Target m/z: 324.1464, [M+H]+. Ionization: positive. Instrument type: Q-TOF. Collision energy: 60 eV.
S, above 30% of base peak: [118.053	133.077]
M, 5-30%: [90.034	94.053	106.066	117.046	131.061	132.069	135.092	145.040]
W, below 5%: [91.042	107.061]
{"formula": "C17H17N5O2", "smiles": "O=C(NC1(c2ncccn2)CCOCC1)c1n[nH]c2ccccc12"}
